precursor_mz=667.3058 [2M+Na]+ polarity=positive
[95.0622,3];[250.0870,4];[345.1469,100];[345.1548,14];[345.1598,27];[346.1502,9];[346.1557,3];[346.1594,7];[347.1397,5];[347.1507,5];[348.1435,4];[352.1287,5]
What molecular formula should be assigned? C14H22N6OS
Which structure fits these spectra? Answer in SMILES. CC(C)Cc1nnc(NC(=O)CN(C)Cc2cnn(C)c2)s1
Which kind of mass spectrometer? Bruker timsTOF Pro 2
Which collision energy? stepped 20/40/60 eV
Collision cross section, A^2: 251.6
